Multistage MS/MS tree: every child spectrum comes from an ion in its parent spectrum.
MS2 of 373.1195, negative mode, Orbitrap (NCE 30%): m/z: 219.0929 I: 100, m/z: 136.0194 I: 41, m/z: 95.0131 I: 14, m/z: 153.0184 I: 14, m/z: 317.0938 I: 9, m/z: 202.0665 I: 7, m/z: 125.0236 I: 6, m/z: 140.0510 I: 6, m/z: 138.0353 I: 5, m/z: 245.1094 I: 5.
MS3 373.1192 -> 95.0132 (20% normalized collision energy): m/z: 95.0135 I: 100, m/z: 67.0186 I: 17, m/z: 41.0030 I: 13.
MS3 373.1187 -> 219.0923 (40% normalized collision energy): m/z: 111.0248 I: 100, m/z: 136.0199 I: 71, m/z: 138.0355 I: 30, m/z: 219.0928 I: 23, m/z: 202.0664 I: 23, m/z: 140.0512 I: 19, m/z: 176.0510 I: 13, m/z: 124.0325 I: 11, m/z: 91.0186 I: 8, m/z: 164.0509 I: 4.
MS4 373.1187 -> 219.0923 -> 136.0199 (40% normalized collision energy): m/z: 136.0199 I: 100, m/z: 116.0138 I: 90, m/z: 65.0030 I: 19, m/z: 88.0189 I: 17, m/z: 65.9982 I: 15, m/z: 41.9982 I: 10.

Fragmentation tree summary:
C19H18FN2O5- -(C14H15FN2O3)-> C5H3O2-
1. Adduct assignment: [M-H]-
2. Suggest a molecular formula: C19H19FN2O5
3. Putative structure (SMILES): C1CN(Cc2oc(CO)cc(=O)c2O)CCC1c1noc2cc(F)ccc12
